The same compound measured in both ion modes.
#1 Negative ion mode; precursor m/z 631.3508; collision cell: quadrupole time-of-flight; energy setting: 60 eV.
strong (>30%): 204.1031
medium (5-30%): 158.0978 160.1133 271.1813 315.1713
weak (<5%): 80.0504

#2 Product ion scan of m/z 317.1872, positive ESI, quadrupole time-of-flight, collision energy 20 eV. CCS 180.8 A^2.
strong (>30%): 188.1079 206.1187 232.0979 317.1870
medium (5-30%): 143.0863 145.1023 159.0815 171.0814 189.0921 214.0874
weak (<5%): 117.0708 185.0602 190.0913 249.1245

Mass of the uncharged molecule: 316.1790 from 631.3508 as [2M-H]-; 316.1799 from 317.1872 as [M+H]+.
- What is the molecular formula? C18H24N2O3
- Top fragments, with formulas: from the [M+H]+ precursor, 232.0979 C13H14NO3+; 214.0874 C13H12NO2+; 206.1187 C12H16NO2+; 188.1079 C12H14NO+; 171.0814 C12H11O+
- Resolved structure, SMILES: CC1CC1CNC(=O)N1CCC(c2ccccc2C(=O)O)CC1
